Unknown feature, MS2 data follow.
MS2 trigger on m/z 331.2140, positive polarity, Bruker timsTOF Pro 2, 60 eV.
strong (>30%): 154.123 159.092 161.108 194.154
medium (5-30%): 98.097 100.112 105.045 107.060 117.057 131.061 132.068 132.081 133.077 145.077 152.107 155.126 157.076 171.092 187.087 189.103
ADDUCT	[M+H]+
FORMULA	C18H26N4O2
SMILES	CC1CCCN(C(=O)C2CCN(c3ccnc(C(N)=O)c3)CC2)C1
